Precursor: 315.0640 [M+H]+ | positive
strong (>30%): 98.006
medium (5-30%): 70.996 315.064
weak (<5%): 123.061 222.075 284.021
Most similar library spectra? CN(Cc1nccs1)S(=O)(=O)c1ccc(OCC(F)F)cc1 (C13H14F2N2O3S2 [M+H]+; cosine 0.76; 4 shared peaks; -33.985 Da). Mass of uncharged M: 314.0559. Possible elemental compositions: C10H16FO8P (+0.1 ppm), C13H15FN2O2S2 (+2.6 ppm), C7H15ClF4N4OS (-7.6 ppm); 80 CHNOPSFCl formulas within 10 ppm. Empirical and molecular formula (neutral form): C13H15FN2O2S2. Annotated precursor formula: C13H16FN2O2S2+. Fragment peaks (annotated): 284.021 C12H11FNO2S2+; 98.006 C4H4NS+. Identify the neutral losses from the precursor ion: CH5N (methylamine) to 284.021. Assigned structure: c1(C)cc(S(=O)(=O)N(C)Cc2cscn2)cc(C)c1F. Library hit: 4-fluoro-N,3,5-trimethyl-N-[(1,3-thiazol-4-yl)methyl]benzene-1-sulfonamide. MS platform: Bruker timsTOF Pro 2. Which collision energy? 20/40/60 eV combined. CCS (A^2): 171.4.
